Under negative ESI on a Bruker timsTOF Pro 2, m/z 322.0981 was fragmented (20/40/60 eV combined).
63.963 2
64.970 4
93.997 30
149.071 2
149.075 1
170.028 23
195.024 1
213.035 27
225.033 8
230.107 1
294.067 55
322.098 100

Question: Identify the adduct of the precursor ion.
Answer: [M-H]-
Question: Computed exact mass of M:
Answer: 323.1052
Question: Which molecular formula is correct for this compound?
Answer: C13H17N5O3S
Question: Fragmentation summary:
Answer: 294.067 C11H12N5O3S-, 225.033 C9H9N2O3S-, 213.035 C8H9N2O3S-, 170.028 C7H8NO2S-, 93.997 CH4NO2S-
Question: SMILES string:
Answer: c1(C(=O)NCc2nncn2CC)cccc(S(=O)(=O)NC)c1
